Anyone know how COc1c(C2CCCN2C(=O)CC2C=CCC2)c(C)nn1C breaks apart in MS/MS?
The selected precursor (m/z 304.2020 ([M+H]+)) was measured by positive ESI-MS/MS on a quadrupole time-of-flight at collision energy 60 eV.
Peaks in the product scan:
67.054(156) C5H7+
70.065(1000) C4H8N+
77.039(40) C6H5+
84.045(59) C4H6NO+
94.066(45) C6H8N+
106.065(73) C7H8N+
111.056(134) C5H7N2O+
112.063(182) C5H8N2O+
121.076(44) C7H9N2+
127.087(153) C6H11N2O+
149.071(221) C8H9N2O+
163.087(60) C9H11N2O+
CCS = 173.9
